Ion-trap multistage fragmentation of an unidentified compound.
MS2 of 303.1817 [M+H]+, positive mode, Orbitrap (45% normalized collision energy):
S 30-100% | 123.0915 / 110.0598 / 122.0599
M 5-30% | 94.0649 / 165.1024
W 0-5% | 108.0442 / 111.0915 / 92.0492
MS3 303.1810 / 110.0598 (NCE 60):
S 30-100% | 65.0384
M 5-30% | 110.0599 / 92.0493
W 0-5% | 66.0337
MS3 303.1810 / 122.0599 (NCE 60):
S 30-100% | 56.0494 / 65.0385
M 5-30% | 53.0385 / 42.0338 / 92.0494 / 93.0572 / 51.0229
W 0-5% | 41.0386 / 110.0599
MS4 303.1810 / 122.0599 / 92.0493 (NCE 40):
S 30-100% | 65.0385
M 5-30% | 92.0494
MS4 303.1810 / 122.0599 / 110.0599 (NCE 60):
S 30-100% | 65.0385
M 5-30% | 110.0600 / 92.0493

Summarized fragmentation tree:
C16H23N4O2+, minus C10H15N3O gives C6H8NO+
C16H23N4O2+, minus C9H15N3O gives C7H8NO+, minus CH2O gives C6H6N+
C16H23N4O2+, minus C9H15N3O gives C7H8NO+, minus C gives C6H8NO+
formula: C16H22N4O2
smiles: COc1ncccc1CNC(=O)CCc1c(C)nn(C)c1C
name: N-[(2-METHOXYPYRIDIN-3-YL)METHYL]-3-(1,3,5-TRIMETHYL-1H-PYRAZOL-4-YL)PROPANAMIDE
